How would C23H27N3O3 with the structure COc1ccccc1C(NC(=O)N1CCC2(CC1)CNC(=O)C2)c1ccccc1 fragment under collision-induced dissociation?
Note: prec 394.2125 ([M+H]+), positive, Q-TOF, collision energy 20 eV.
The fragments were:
91.054:8[C7H7+] 181.098:4[C9H13N2O2+] 197.097:100[C14H13O+] 286.155:6[C16H20N3O2+] 394.216:3[C23H28N3O3+]
CCS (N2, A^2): 203.5
